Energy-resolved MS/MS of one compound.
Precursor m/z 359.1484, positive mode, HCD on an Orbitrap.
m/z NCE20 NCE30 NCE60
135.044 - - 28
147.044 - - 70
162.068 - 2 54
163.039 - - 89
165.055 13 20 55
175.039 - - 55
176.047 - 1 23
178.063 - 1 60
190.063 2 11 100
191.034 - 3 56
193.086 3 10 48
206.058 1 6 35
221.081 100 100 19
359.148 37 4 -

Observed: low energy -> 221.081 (C12H13O4+) base peak; high energy -> 190.063 (C11H10O3+) base peak.
ADDUCT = [M+H]+
FORMULA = C20H22O6
SMILES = COc1cc(C=CC(=O)c2ccc(OC)c(OC)c2)cc(OC)c1OC
NAME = MD2-IN-1
